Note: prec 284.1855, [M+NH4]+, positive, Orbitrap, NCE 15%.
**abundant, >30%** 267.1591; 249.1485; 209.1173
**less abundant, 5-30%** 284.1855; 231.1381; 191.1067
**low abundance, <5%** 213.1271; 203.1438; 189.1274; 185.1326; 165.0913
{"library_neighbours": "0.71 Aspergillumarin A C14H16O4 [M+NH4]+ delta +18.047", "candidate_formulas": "C13H24F2OS (+0.3 ppm), C15H22O4 (-0.5 ppm), C16H23FS (+4.6 ppm), C12H23FO5 (-4.8 ppm); 7 CHNOPSFCl formulas within 5 ppm", "formula": "C15H22O4", "precursor_ion": "C15H26NO4+", "rdbe": "5", "np_class": "Terpenoids / Sesquiterpenoids", "smiles": "C=C(C(=O)O)C1CCC2(C)CCC(O)C2(C(C)=O)C1", "name": "Cyperanic acid"}
